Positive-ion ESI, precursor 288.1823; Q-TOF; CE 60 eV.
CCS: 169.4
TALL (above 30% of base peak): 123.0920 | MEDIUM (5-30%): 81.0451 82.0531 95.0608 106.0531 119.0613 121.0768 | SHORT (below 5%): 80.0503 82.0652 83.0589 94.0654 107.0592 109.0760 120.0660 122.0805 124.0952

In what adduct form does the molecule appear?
[M+H]+
Computed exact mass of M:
287.1746
Ion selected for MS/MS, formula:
C15H22N5O+
Fragmentation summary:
123.0920 C7H11N2+; 121.0768 C7H9N2+; 119.0613 C7H7N2+; 106.0531 C6H6N2+; 82.0531 C4H6N2+
How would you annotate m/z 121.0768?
C7H9N2+
What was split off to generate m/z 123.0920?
C8H11N3O
Anyone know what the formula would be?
C15H21N5O
In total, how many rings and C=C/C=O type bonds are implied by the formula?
8
Which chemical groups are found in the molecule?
amide, imidazole, pyrazole
Write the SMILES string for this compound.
Cc1nn(C)c(C)c1CC(=O)NC1CCc2nccn2C1
